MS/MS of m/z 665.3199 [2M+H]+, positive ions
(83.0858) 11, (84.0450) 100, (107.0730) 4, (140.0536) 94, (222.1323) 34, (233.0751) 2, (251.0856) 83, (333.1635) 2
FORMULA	C18H24N2O2S
FRAGMENTS	222.1323 C13H20NS+; 140.0536 C7H10NS+; 84.0450 C4H6NO+
RDBE	8
SMILES	C1CC(=O)NC1C(=O)Nc1ccc(SC2CCCCC2)cc1C
INSTRUMENT	Bruker timsTOF Pro 2
COLLISION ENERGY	60 eV
CCS	261.9
